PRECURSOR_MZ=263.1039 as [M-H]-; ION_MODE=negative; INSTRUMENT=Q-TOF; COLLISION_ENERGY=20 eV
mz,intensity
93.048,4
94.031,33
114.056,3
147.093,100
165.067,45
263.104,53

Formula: C13H16N2O4. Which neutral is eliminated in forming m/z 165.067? C5H6O2. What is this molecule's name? 1-[2-(pyridin-3-yloxy)propanoyl]pyrrolidine-3-carboxylic acid. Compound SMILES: CC(Oc1cccnc1)C(=O)N1CCC(C(=O)O)C1.
